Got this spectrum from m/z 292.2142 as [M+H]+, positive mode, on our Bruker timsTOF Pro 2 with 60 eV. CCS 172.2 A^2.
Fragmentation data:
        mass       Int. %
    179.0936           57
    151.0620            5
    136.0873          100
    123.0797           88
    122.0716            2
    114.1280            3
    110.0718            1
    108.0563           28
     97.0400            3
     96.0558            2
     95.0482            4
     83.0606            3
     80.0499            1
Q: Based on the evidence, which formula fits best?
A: C15H25N5O
Q: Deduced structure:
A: O=C(NCCc1nnc2n1CCC2)N1CCCCCCC1
